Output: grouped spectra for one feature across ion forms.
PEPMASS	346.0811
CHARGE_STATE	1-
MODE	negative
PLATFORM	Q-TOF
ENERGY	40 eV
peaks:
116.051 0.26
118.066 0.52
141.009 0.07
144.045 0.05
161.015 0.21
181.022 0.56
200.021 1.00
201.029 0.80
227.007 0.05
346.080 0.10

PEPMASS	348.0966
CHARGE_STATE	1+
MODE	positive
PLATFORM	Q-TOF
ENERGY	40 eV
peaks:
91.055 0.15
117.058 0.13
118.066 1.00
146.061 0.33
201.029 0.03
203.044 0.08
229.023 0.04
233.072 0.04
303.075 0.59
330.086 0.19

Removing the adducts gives 347.0884 from 346.0811 as [M-H]-, 347.0893 from 348.0966 as [M+H]+.
Question: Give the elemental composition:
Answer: C17H12F3N3O2
Question: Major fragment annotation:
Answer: from the [M+H]+ precursor, 330.086 C17H11F3N3O+; 233.072 C12H10FN2O2+; 229.023 C9H4F3N2O2+; 203.044 C8H6F3N2O+; 117.058 C8H7N+
Question: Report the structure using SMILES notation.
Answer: O=C(Nc1cccc2oc(C(F)(F)F)nc12)C1CC1c1cccnc1
